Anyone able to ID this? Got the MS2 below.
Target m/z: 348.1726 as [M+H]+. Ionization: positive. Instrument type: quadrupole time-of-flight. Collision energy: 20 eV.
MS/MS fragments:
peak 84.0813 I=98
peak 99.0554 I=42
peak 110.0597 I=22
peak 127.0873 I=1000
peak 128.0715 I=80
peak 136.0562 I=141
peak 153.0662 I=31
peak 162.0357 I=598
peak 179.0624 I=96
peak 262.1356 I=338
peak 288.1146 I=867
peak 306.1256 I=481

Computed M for [M+H]+: 348.1726 - 1.0073 = 347.1653
Elemental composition C18H22FN3O3 (+2.3 ppm, RDBE 9), picked from 51 formulas within 10 ppm.
Fragment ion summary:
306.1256 C15H17FN3O3+, loss of propene (C3H6)
288.1146 C15H15FN3O2+, loss of C3H8O
262.1356 C14H17FN3O+, loss of C4H6O2
162.0357 C9H5FNO+, loss of C9H18N2O2
136.0562 C8H7FN+, loss of C10H16N2O3
127.0873 C6H11N2O+, loss of C12H12FNO2
84.0813 C5H10N+, loss of C13H13FN2O3; tetrahydropyridinium (piperidine type)
Substructures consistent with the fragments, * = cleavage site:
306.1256 *OC(=O)N1CCC(NC(=O)c2cc3c(F)cccc3[nH]2)CC1
288.1146 *C(=O)N1CCC(NC(=O)c2cc3c(F)cccc3[nH]2)CC1
262.1356 *N1CCC(NC(=O)c2cc3c(F)cccc3[nH]2)CC1
162.0357 *C(=O)c1cc2c(F)cccc2[nH]1
Correct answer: c1ccc2[nH]c(C(=O)NC3CCN(C(=O)OC(C)C)CC3)cc2c1F with formula C18H22FN3O3
